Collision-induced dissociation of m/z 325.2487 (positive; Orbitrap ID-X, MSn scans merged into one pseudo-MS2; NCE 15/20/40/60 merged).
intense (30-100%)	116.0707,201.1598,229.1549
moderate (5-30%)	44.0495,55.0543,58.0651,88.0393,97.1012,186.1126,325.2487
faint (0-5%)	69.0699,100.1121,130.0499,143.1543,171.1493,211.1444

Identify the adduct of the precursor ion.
[M+H]+
Anyone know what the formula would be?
C18H32N2O3
Functional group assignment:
amide, lactam
SMILES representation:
CC(C)CC1C(=O)NCCCN1C(=O)COC1CCC(C)CC1
